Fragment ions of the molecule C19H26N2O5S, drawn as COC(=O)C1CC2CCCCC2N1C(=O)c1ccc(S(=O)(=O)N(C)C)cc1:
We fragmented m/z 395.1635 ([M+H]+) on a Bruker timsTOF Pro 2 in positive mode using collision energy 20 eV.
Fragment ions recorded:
395.164 [72] C19H27N2O5S+
363.137 [8] C18H23N2O4S+
337.142 [8]
335.143 [100] C17H23N2O3S+
229.063 [5] C9H13N2O3S+
212.038 [33] C9H10NO3S+
167.107 [6] C10H15O2+
135.081 [4] C9H11O+
107.087 [2] C8H11+
